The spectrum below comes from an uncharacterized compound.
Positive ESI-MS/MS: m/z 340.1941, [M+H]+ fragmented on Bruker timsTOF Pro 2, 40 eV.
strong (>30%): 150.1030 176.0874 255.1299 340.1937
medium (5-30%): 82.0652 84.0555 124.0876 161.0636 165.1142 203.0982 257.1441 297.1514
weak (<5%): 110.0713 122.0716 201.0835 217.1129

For [M+H]+ the neutral molecule weighs 340.1941 - 1.0073 = 339.1868.
Filtering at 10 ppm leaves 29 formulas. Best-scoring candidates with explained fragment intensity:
C18H29NO3S 0.0 ppm, 72%
C19H22FN5 +2.7 ppm, 100%
C12H30N5O2PS +3.1 ppm, 75%
Formula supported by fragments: C19H22FN5, +2.7 ppm, RDBE 11.
Annotated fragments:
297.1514 C17H18FN4+, loss of C2H5N
257.1441 C16H18FN2+, loss of C3H5N3
255.1299 C16H16FN2+, loss of C3H7N3
203.0982 C12H12FN2+, loss of C7H11N3
176.0874 C11H11FN+, loss of C8H12N4
165.1142 C8H13N4+, loss of C11H10FN
150.1030 C8H12N3+, loss of C11H11FN2
124.0876 C6H10N3+, loss of C13H13FN2
84.0555 C3H6N3+, loss of C16H17FN2
Substructure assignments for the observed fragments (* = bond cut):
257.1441 *C1CCN(c2c(C)c(C)nc3ccc(F)cc23)CC1
255.1299 *C1CCN(c2c(C)c(C)nc3ccc(F)cc23)CC1
176.0874 *c1c(C)c(C)nc2ccc(F)cc12
165.1142 *N1CCC(c2nncn2C)CC1
These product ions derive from Cc1nc2ccc(F)cc2c(N2CCC(c3nncn3C)CC2)c1C, molecular formula C19H22FN5.
